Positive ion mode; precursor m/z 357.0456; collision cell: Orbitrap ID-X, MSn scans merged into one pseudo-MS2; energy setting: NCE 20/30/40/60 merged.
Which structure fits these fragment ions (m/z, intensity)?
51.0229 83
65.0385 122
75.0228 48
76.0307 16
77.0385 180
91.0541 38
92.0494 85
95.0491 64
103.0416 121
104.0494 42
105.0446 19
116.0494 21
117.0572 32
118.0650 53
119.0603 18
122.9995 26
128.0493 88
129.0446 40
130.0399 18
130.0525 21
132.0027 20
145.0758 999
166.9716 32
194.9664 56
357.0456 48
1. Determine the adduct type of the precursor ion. [M+H]+
2. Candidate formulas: C18H13ClN2O2S (-0.9 ppm), C16H7ClF2N6 (-1.6 ppm), C11H16Cl2FN4O2P (+3.2 ppm); 76 CHNOPSFCl formulas within 5 ppm
3. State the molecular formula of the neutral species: C18H13ClN2O2S
4. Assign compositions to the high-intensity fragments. 145.0758 C9H9N2+; 128.0493 C9H6N+; 77.0385 C6H5+
5. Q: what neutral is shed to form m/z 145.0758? C9H5ClO2S
6. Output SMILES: Cn1c(COC(=O)c2sc3ccccc3c2Cl)nc2ccccc21
